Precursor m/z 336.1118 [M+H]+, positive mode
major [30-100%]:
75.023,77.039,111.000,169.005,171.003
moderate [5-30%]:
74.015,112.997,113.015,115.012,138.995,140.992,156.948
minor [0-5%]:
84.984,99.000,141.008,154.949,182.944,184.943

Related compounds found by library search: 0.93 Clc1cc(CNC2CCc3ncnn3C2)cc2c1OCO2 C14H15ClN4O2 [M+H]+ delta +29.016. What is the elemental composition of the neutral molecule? C16H18ClN3O3. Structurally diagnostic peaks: 77.039 = phenyl. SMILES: Cc1noc(C2CCCN(Cc3cc(Cl)c4c(c3)OCO4)C2)n1. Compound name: 1-[(7-chloro-1,3-dioxaindan-5-yl)methyl]-3-(3-methyl-1,2,4-oxadiazol-5-yl)piperidine. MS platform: Bruker timsTOF Pro 2. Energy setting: 60 eV. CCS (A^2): 183.1.
